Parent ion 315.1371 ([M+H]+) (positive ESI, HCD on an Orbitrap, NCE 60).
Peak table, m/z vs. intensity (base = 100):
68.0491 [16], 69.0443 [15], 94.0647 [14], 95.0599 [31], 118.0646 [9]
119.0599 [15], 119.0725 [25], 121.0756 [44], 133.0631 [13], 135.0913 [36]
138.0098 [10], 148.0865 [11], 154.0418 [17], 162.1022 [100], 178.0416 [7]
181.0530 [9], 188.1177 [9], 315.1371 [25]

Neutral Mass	314.1298
Fragments	162.1022 C9H12N3+; 154.0418 C8H9ClN+; 121.0756 C7H9N2+; 119.0725 C8H9N+; 68.0491 C4H6N+
Formula	C17H19ClN4
Rdbe	10
Smiles	Clc1ccc(N2CCN(c3ccnc(C4CC4)n3)CC2)cc1
